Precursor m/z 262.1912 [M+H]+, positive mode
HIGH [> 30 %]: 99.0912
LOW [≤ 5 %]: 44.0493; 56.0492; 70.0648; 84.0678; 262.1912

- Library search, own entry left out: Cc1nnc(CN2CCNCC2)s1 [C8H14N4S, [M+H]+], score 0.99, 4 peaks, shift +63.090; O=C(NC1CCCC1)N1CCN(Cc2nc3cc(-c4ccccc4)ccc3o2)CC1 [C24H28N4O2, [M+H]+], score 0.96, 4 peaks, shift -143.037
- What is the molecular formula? C15H23N3O
- Composition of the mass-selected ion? C15H24N3O+
- Putative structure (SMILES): Cc1cc(C)c(NC(=O)CN2CCNCC2)c(C)c1
- Instrument: Orbitrap ID-X
- Collision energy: NCE 30
